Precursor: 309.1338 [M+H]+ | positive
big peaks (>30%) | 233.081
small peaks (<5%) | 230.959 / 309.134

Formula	C16H20O6
Precursor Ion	C16H21O6+
Fragments	233.081 C13H13O4+
Smiles	COCCOCCc1c(C)c2cc(OC)c(O)cc2oc1=O
Instrument	Orbitrap ID-X
Collision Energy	15% (normalized)
